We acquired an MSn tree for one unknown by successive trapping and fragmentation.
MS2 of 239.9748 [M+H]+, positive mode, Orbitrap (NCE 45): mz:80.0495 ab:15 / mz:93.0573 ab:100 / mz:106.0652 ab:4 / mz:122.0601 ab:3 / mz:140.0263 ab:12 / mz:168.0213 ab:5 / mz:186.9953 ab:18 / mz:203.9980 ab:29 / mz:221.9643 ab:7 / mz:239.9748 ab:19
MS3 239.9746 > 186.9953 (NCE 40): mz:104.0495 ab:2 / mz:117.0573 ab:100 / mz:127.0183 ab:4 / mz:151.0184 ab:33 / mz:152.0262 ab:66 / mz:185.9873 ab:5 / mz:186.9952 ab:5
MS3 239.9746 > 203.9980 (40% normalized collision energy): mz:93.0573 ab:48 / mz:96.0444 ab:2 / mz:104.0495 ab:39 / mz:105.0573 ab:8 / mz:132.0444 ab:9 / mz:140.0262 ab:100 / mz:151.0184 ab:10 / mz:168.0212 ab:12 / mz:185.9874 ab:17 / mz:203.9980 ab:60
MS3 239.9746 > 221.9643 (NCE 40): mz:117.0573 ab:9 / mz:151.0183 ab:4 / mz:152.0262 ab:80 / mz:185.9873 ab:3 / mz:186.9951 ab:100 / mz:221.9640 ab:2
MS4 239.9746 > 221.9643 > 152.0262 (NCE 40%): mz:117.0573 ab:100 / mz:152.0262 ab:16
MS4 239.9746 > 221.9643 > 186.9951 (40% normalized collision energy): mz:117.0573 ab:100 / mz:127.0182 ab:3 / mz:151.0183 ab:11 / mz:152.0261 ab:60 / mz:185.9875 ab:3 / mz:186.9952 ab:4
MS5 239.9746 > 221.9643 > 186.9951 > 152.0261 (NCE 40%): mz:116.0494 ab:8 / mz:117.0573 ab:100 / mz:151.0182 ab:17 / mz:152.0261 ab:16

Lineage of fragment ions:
C8H9Cl3NO+ -(ClH2O)-> C8H7Cl2N+
C8H9Cl3NO+ -(ClH)-> C8H8Cl2NO+
C8H9Cl3NO+ -(H2O)-> C8H7Cl3N+ -(Cl2)-> C8H7ClN+
C8H9Cl3NO+ -(H2O)-> C8H7Cl3N+ -(Cl)-> C8H7Cl2N+ -(Cl)-> C8H7ClN+
Top-ranked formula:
C8H8Cl3NO
Structure, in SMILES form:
OC(Cc1ccncc1)C(Cl)(Cl)Cl
Name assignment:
PETCM
